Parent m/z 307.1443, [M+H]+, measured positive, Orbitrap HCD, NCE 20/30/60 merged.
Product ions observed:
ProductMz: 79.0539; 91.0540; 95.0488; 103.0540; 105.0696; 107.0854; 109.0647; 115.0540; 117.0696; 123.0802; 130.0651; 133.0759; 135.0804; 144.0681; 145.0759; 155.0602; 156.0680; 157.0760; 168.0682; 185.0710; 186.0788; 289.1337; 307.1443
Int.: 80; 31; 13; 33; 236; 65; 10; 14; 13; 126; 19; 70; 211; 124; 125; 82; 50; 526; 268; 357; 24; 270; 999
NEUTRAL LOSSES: H2O (water) to 289.1337
FORMULA: C19H18N2O2
RDBE: 12
SMILES: C(=O)(COc1cc(C)cc(C)c1)Nc1cccc2cccnc12
NAME: 2-(3,5-dimethylphenoxy)-N-(quinolin-8-yl)acetamide
